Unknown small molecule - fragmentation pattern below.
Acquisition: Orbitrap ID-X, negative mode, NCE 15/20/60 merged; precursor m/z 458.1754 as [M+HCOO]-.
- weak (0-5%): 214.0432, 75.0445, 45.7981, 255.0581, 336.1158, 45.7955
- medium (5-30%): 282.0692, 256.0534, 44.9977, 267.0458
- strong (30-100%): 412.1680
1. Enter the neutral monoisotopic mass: 413.1773
2. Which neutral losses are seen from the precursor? CH2O2 (formic acid from the adduct) to 412.1680
3. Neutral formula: C22H27N3O3S
4. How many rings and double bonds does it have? 11
5. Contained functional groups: methoxy; aniline nitrogen; benzene ring; pyridine; thiazole
6. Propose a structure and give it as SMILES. COCCOC1CCC(Nc2cc(=O)n(C)c3ccc(-c4cncs4)cc23)CC1
7. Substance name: CD38 inhibitor 1
